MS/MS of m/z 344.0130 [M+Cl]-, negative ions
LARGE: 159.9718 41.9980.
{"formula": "C14H13Cl2N3O", "fragments": "159.9718 C6H4Cl2N-, 41.9980 CNO-", "diagnostic_ions": "41.9980 = cyanate", "rdbe": "9", "smiles": "O=C(NCCc1ccncc1)Nc1ccc(Cl)c(Cl)c1", "instrument": "Orbitrap ID-X", "collision_energy": "NCE 60%"}
